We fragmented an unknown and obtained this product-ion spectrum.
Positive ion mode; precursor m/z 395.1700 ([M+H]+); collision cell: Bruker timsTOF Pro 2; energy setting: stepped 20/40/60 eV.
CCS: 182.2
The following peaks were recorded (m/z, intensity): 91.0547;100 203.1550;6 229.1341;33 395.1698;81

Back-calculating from [M+H]+, 395.1700 - 1.0073 yields a neutral mass of 394.1627 Da.
Elemental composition C19H21F3N4O2 (+2.7 ppm, RDBE 10), picked from 123 formulas within 10 ppm.
Key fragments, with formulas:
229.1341 C14H17N2O+, loss of C5H5F3N2O
91.0547 C7H7+, loss of C12H15F3N4O2; benzyl/tropylium
Fragment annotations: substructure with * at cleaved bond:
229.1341 *C(=O)N1CC2CCN(Cc3ccccc3)C2C1
91.0547 *Cc1ccccc1
The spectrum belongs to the C19H21F3N4O2 compound O=C(NCc1cc(C(F)(F)F)on1)N1CC2CCN(Cc3ccccc3)C2C1.
